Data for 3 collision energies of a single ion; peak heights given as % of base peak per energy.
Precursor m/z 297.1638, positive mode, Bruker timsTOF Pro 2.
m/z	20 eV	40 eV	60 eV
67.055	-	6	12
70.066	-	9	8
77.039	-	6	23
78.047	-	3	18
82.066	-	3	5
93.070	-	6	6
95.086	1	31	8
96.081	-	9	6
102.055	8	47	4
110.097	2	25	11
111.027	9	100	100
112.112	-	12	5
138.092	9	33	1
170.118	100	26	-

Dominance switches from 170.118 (C9H16NO2+) to 111.027 (C6H7S+) across the collision energy range.
- Precursor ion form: [M+H]+
- What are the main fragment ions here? 170.118 C9H16NO2+; 138.092 C8H12NO+; 112.112 C7H14N+; 111.027 C6H7S+; 110.097 C7H12N+; 95.086 C7H11+; 78.047 C6H6+; 77.039 C6H5+
- Assigned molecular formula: C15H24N2O2S
- Structure, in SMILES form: C1CCC(COC)CCN1C(=O)NCc1ccc(C)s1
